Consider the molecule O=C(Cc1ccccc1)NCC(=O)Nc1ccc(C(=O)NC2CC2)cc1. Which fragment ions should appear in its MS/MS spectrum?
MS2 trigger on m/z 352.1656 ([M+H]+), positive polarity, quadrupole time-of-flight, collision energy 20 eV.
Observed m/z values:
**dominant** 120.0449 [C7H6NO+], 295.1084 [C17H15N2O3+]
**intermediate** 148.0764 [C9H10NO+], 176.0714 [C10H10NO2+], 177.0671 [C9H9N2O2+], 177.1032 [C10H13N2O+], 234.1250 [C12H16N3O2+]
CCS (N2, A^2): 197.1
